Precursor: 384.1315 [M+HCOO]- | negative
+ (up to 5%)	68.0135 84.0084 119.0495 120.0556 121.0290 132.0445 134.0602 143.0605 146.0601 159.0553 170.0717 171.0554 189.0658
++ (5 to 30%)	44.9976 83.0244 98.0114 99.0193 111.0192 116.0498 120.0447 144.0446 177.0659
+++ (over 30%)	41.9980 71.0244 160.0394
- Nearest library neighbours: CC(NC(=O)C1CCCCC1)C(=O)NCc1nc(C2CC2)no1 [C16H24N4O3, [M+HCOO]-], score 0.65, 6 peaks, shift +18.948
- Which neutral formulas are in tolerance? C16H25Cl2F2N (+0.3 ppm), C17H17N5O3 (+0.5 ppm), C15H22N3O4P (-4.4 ppm), C16H22ClN3O3 (-4.9 ppm); 24 CHNOPSFCl formulas within 5 ppm
- Which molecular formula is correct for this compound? C17H17N5O3
- MS2 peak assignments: 83.0244 C3H3N2O-; 41.9980 CNO-
- Groups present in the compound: amide, benzene ring
- Give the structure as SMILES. Cn1cccc1-c1noc(CNC(=O)CNC(=O)c2ccccc2)n1
- Instrument: Orbitrap ID-X
- Which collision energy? NCE 60
